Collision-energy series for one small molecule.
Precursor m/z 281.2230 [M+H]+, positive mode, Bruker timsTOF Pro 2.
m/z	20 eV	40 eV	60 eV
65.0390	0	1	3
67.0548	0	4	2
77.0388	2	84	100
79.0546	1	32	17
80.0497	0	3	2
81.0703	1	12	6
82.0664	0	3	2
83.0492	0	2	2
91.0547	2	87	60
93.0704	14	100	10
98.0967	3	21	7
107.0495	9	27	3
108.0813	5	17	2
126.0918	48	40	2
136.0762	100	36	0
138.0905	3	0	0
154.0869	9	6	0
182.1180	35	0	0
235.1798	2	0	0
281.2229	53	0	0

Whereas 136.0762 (C8H10NO+) is the most intense fragment under gentle conditions, 77.0388 (C6H5+) prevails under harsh ones.
Fragments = 182.1180 C10H16NO2+; 136.0762 C8H10NO+; 126.0918 C7H12NO+; 108.0813 C7H10N+; 107.0495 C7H7O+; 98.0967 C6H12N+; 93.0704 C7H9+; 91.0547 C7H7+
Formula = C16H28N2O2
Smiles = CCOC1CC2(CCN(C(=O)N3CCCCC3C)C2)C1
